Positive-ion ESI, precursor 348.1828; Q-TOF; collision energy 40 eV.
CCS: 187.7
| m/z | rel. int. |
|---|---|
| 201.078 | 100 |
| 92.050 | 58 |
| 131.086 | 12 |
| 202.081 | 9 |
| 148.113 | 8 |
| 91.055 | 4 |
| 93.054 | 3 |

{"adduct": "[M+H]+", "formula": "C20H21N5O", "smiles": "O=C(Nc1ccnn1Cc1ccccn1)N1CCC(c2ccccc2)C1", "name": "3-phenyl-N-{1-[(pyridin-2-yl)methyl]-1H-pyrazol-5-yl}pyrrolidine-1-carboxamide"}
